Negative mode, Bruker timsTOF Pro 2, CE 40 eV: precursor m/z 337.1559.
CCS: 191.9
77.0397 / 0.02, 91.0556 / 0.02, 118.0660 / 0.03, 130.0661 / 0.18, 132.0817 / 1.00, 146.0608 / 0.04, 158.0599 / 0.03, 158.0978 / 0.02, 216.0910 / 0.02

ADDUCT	[M-H]-
FORMULA	C20H22N2O3
FRAGMENTS	146.0608 C9H8NO-, 132.0817 C9H10N-, 130.0661 C9H8N-, 118.0660 C8H8N-
GROUPS	amide; alcohol; benzene ring
SMILES	C(CO)N(Cc1ccccc1)C(=O)C(=O)Nc1ccc2c(c1)CCC2
